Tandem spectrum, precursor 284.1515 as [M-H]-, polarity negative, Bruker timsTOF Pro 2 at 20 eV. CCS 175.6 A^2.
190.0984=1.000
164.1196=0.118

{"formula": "C15H19N5O", "precursor_ion": "C15H18N5O-", "name": "3-(5-cyclohexyl-1H-pyrazol-3-yl)-1-(pyridin-3-yl)urea", "smiles": "O=C(Nc1cccnc1)Nc1cc(C2CCCCC2)[nH]n1"}
